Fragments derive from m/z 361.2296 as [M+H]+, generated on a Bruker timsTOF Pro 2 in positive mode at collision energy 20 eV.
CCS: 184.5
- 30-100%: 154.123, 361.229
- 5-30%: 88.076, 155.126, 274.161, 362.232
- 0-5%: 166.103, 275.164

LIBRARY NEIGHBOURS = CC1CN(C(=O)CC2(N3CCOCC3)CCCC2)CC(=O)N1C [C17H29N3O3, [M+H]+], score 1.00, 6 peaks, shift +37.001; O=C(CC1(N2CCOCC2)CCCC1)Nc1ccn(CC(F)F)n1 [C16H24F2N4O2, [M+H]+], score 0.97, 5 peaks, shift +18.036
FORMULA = C21H29FN2O2
NEUTRAL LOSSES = C4H9NO (morpholine) to 274.161
SMILES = O=C(CC1(N2CCOCC2)CCCC1)NCC1(c2cccc(F)c2)CC1
